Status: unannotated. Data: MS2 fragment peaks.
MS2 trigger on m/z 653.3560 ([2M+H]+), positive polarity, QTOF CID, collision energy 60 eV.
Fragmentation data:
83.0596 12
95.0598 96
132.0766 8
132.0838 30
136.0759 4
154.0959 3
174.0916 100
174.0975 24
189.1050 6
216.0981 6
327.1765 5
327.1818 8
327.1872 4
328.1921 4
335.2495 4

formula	C18H22N4O2
smiles	CC(=O)N1CCc2ccccc2C1CC(=O)NCc1cncn1C
